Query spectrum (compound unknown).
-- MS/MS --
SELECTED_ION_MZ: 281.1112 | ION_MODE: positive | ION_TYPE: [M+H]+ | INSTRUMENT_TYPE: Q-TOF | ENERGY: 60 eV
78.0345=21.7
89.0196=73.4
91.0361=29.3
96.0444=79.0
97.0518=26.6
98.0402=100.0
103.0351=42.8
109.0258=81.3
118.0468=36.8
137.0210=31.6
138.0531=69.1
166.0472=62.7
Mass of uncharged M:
280.1035
Fragment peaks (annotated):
109.0258 C4H4F3+; 96.0444 C5H6NO+; 89.0196 C4H3F2+
Ion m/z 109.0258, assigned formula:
C4H4F3+
Lost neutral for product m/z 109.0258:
C7H12N2O3
Composition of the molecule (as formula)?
C11H15F3N2O3
Moieties:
amide, pyrrolidine, trifluoromethyl
SMILES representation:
CC1(C(=O)N2CC(C(N)=O)C(C(F)(F)F)C2)COC1
